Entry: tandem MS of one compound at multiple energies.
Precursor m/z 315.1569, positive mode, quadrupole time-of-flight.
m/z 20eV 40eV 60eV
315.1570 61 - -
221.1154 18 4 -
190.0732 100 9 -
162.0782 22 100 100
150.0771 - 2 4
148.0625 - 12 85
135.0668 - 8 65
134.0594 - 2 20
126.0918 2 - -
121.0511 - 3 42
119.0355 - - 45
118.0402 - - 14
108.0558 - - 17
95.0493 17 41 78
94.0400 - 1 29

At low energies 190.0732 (C8H8N5O+) dominates the spectrum; 162.0782 (C7H8N5+) does so at high energies.
Q: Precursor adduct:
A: [M+H]+
Q: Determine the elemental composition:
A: C15H18N6O2
Q: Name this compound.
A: N-methyl-2-[methyl(7H-purin-6-yl)amino]-N-[(2-methylfuran-3-yl)methyl]acetamide
Q: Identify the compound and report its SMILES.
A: Cc1occc1CN(C)C(=O)CN(C)c1ncnc2nc[nH]c12
